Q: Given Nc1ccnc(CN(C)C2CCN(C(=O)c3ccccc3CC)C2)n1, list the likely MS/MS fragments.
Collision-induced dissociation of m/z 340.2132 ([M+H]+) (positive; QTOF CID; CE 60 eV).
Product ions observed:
{"mzs": [68.0493,77.0385,78.0339,79.0542,91.0543,96.0446,96.0556,103.0544,105.0703,110.0709,115.0545,123.0667,133.0653],
 "intensities": [0.03,0.31,0.02,0.38,0.18,0.04,0.13,0.35,1.00,0.02,0.22,0.06,0.63]}
